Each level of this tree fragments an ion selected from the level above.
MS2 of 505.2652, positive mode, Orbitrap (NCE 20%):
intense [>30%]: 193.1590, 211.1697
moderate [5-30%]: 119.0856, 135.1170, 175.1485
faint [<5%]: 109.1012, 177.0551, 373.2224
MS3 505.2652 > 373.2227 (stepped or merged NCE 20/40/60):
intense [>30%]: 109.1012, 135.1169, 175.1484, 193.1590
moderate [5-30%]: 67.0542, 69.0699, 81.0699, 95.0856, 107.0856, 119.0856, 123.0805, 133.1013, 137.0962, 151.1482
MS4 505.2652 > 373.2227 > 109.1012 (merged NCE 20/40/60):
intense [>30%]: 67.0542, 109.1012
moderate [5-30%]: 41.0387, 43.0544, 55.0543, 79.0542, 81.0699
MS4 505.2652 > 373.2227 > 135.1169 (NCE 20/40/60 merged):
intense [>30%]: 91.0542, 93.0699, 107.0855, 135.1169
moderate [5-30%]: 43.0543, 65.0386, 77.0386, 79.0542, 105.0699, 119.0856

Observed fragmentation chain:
C24H41O11+ -(C5H8O4)-> C19H33O7+ -(C11H20O7)-> C8H13+
C24H41O11+ -(C5H8O4)-> C19H33O7+ -(C9H18O7)-> C10H15+
adduct: [M+H]+
formula: C24H40O11
name: 2-Cyclohexen-1-one, 3,5,5-trimethyl-4-(3-((6-O-beta-D-xylopyranosyl-beta-D-glucopyranosyl)oxy)butyl)-
smiles: CC1=CC(=O)CC(C)(C)C1CCC(C)OC1OC(COC2OCC(O)C(O)C2O)C(O)C(O)C1O
main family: Celastraceae
